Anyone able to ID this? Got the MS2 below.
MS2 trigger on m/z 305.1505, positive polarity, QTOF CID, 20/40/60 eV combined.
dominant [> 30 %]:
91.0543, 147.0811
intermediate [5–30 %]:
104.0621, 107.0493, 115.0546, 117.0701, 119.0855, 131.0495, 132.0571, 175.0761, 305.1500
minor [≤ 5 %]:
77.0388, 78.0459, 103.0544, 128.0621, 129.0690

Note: [M+H]+ assumed; M = 305.1505 - 1.0073 = 304.1432 Da.
Accurate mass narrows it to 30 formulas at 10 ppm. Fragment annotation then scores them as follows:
C16H20N2O4 +3.0 ppm, 99%
C14H17FN6O -5.1 ppm, 91%
C10H21N6O3P +6.4 ppm, 87%
C16H21ClN4 -7.4 ppm, 91%
C9H17FN8O3 +8.1 ppm, 87%
Since C16H20N2O4 explains more fragment intensity than any rival, it was chosen (+3.0 ppm, RDBE 8).
Given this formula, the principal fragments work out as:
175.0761 C11H11O2+, loss of C5H10N2O2
147.0811 C10H11O+, loss of C6H10N2O3
117.0701 C9H9+, loss of C7H12N2O4
115.0546 C9H7+, loss of C7H14N2O4
91.0543 C7H7+, loss of C9H14N2O4
Structural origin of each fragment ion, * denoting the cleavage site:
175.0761 *C(=O)C1(c2cccc(OC)c2)CC1
147.0811 *C1(c2cccc(OC)c2)CC1
117.0701 *c1cccc(C2(*)CC2)c1
115.0546 *c1cccc(C2(*)CC2)c1
All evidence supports C16H20N2O4 with the connectivity COc1cccc(C2(C(=O)N3CCC(O)(C(N)=O)C3)CC2)c1.
FYI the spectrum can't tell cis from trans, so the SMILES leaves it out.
